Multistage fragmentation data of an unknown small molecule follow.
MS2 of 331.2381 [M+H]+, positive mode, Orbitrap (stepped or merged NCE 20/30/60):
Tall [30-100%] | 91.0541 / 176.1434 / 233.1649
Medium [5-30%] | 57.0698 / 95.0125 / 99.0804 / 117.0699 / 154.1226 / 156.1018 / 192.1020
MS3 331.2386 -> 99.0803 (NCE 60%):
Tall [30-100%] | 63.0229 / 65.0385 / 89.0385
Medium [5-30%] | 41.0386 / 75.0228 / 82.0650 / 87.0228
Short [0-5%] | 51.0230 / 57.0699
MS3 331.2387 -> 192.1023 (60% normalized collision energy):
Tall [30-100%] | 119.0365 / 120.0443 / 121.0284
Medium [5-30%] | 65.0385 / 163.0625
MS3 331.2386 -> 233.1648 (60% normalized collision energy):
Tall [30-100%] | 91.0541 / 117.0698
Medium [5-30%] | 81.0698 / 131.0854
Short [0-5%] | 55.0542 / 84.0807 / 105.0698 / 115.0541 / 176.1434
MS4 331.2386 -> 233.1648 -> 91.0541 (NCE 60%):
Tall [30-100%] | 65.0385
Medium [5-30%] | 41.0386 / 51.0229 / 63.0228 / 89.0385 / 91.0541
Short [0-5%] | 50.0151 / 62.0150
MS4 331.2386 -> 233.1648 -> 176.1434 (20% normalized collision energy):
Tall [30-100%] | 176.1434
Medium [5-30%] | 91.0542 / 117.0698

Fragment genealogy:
C20H31N2O2+ -(C14H20N2O)-> C6H11O+
C20H31N2O2+ -(C9H17N)-> C11H14NO2+
C20H31N2O2+ -(C6H10O)-> C14H21N2O+ -(C7H14N2O)-> C7H7+
C20H31N2O2+ -(C6H10O)-> C14H21N2O+ -(C2H3NO)-> C12H18N+
Which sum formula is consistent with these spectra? C20H30N2O2. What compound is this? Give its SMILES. CC(C)(C)CC(=O)NCC(=O)N1CCCC1CCc1ccccc1.
